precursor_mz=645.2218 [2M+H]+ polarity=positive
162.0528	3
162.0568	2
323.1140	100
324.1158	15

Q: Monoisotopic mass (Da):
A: 322.1066
Q: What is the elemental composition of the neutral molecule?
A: C17H14N4O3
Q: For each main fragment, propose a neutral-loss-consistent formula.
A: 323.1140 C17H15N4O3+
Q: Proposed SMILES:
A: Cc1oc(-c2ccco2)nc1COc1cccc(-n2cncn2)c1
Q: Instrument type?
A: Bruker timsTOF Pro 2
Q: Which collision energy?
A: 20 eV
Q: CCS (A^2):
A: 236.1
